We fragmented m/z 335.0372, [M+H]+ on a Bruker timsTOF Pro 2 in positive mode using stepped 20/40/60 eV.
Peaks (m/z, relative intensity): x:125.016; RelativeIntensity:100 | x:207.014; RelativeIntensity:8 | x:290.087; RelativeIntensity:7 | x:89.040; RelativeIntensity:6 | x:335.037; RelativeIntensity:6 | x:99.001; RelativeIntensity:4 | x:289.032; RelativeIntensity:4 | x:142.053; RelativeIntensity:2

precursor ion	C14H12ClN4O2S+
neutral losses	CH2O2 (formic acid (or H2O + CO)) to 289.032
diagnostic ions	125.016 = chlorobenzyl
formula	C14H11ClN4O2S
rdbe	11
groups	ester, benzene ring, thiazole, aryl chloride
smiles	O=C(Cc1csc(-c2nnc[nH]2)n1)OCc1ccc(Cl)cc1
